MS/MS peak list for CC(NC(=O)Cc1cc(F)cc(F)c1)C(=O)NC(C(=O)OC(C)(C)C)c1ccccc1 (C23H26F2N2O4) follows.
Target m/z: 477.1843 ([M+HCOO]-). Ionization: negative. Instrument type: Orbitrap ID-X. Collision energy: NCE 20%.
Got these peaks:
431.177   1.000 "C23H25F2N2O4-"
357.104   0.218
170.042   0.202 "C8H6F2NO-"
153.016   0.107 "C8H3F2O-"
277.155   0.093 "C15H21N2O3-"
303.134   0.084 "C16H19N2O4-"
313.115   0.079
186.056   0.061 "C11H8NO2-"
203.082   0.049 "C11H11N2O2-"
41.998   0.022 "CNO-"
